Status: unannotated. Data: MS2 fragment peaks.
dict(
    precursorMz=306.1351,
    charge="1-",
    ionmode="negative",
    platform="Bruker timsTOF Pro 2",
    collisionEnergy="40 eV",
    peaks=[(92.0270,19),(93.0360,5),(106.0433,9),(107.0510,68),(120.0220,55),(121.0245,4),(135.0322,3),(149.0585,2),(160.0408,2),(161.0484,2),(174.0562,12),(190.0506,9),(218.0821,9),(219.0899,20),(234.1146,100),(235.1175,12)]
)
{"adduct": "[M-H]-", "formula": "C16H21NO5", "smiles": "COc1ccc(C(=O)N(CCC(=O)O)C2CCOCC2)cc1", "name": "3-[1-(4-methoxyphenyl)-N-(oxan-4-yl)formamido]propanoic acid"}
